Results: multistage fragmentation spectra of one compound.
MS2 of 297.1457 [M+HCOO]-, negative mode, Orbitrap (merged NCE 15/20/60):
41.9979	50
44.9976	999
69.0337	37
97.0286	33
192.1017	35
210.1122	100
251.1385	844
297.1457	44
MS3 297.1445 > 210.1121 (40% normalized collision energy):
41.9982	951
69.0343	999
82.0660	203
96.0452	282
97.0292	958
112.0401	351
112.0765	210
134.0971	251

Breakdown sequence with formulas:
C14H21N2O5- -(C3H5NO2)-> C11H16NO3-
1. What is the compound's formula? C13H20N2O3
2. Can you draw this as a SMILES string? Cc1noc(C)c1CC(=O)NC1(CO)CCCC1
